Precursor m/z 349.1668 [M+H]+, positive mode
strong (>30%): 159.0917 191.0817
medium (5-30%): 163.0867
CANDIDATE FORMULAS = C15H23F3N4S (-0.1 ppm), C9H25FN6O5S (+1.2 ppm), C20H20N4O2 (+2.6 ppm); 30 CHNOPSFCl formulas within 5 ppm
FORMULA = C20H20N4O2
FRAGMENTS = 191.0817 C10H11N2O2+, 163.0867 C9H11N2O+, 159.0917 C10H11N2+
RDBE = 13
SMILES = C1CCc2nn(C(C)C(=O)Nc3cc(C)nc4ccccc34)c(=O)cc21
INSTRUMENT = Orbitrap ID-X
COLLISION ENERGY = NCE 30%
